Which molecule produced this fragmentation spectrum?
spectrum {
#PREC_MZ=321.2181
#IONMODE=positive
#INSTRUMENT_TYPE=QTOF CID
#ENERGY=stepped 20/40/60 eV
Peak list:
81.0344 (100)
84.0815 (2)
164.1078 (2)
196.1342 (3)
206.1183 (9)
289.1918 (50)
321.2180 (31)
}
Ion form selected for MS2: [M+H]+. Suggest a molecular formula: C18H28N2O3. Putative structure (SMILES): COC1(CNC(=O)N(Cc2ccoc2)C2CCCCC2)CCC1.
